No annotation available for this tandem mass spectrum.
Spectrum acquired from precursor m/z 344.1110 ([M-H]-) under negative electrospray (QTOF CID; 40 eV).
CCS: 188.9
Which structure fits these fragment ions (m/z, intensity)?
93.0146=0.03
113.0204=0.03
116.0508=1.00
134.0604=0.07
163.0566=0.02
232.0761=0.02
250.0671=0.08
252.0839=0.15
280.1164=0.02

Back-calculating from [M-H]-, 344.1110 + 1.0073 yields a neutral mass of 345.1183 Da.
Accurate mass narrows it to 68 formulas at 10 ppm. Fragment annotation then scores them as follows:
C12H17F2N7OS -0.2 ppm, 100%
C19H17F2NO3 +1.8 ppm, 100%
C14H18ClF2N5O +4.3 ppm, 100%
C13H18F2N5O2P +4.8 ppm, 100%
Explained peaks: C19H17F2NO3 ties C12H17F2N7OS. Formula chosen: C19H17F2NO3 (+1.8 ppm, RDBE 11).
Annotated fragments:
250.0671 C16H9FNO-, loss of C3H7FO2
134.0604 C8H8NO-, loss of C11H8F2O2
116.0508 C8H6N-, loss of C11H10F2O3
113.0204 C6H3F2-, loss of C13H13NO3
Assigned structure O=C(O)Cc1cccc(C(=O)NC2(c3c(F)cccc3F)CCC2)c1; molecular formula C19H17F2NO3.
